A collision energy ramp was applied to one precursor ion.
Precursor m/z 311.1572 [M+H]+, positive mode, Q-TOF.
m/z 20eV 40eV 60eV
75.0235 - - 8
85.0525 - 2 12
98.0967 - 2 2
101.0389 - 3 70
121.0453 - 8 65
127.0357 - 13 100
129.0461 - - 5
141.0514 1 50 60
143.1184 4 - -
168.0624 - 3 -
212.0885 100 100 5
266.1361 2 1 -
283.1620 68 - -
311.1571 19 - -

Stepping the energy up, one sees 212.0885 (C11H12F2NO+) lose its lead to 127.0357 (C7H5F2+).
1. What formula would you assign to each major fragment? 283.1620 C15H21F2N2O+, 212.0885 C11H12F2NO+, 141.0514 C8H7F2+, 127.0357 C7H5F2+, 121.0453 C8H6F+, 101.0389 C8H5+, 85.0525 C4H7NO+
2. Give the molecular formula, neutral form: C16H20F2N2O2
3. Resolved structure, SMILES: CC(C)C1C(=O)NCCN1C(=O)CCc1cc(F)ccc1F
